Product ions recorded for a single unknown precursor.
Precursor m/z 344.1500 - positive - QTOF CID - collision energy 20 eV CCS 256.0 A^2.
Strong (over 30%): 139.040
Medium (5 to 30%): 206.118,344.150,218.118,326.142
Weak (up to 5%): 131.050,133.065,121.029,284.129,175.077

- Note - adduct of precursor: [M+H]+
- Proposed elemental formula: C19H21NO5
- Any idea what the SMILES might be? Cc1oc(CN(C)C(=O)CC2CCOc3ccccc32)cc1C(=O)O
